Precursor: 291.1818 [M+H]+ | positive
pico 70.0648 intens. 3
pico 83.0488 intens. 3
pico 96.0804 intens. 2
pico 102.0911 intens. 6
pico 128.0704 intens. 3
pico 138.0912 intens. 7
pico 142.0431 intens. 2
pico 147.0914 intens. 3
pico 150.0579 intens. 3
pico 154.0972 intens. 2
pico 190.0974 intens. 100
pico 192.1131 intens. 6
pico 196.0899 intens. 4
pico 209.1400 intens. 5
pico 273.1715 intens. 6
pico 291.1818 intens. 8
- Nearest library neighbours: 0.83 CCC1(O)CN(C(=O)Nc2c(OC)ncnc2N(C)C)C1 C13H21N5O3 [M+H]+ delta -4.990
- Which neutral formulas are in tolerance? C15H22N4O2 (+0.9 ppm), C8H22N10S (-1.5 ppm), C12H23FN4O3 (-3.1 ppm), C10H23ClN8 (+3.8 ppm), C13H27N2O3P (-4.8 ppm); 6 CHNOPSFCl formulas within 5 ppm
- Molecular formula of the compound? C15H22N4O2
- Interpreted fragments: 273.1715 C15H21N4O+, 192.1131 C10H14N3O+, 190.0974 C10H12N3O+, 138.0912 C8H12NO+, 102.0911 C5H12NO+
- Name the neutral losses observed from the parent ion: H2O (water) to 273.1715
- Key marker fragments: 70.0648 = pyrrolinium (proline/pyrrolidine immonium)
- What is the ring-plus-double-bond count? 7
- Functional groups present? methoxy, urea, pyridine, pyrrolidine
- SMILES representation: COC1CCN(C(=O)NC2CCN(c3ccccn3)C2)C1
- What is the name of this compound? (3S)-3-methoxy-N-[1-(pyridin-2-yl)pyrrolidin-3-yl]pyrrolidine-1-carboxamide
- Instrument: Orbitrap ID-X
- Which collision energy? NCE 30
